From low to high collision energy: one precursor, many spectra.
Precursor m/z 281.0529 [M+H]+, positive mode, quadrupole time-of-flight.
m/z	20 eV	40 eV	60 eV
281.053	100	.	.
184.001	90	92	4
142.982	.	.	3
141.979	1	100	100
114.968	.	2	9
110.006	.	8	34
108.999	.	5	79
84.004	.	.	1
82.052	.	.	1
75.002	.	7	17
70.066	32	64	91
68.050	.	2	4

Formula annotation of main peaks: 184.001 C6H6N3S2+, 70.066 C4H8N+. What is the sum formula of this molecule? C11H12N4OS2. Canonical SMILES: O=C(Nc1nc(-c2cccs2)ns1)C1CCCN1.
